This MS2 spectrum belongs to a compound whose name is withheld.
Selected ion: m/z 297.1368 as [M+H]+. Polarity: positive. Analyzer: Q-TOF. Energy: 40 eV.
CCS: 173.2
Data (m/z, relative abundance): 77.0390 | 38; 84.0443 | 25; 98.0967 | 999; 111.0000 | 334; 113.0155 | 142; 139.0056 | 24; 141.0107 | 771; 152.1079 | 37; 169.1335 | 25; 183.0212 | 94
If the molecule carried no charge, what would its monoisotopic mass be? 296.1292
Give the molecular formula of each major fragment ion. 183.0212 C9H8ClO2+, 141.0107 C7H6ClO+, 113.0155 C6H6Cl+, 111.0000 C6H4Cl+, 98.0967 C6H12N+
Identify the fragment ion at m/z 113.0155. C6H6Cl+
Peaks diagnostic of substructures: 77.0390 = phenyl
Assigned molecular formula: C15H21ClN2O2
SMILES: CC1CC(N)CCN1C(=O)CCOc1cccc(Cl)c1
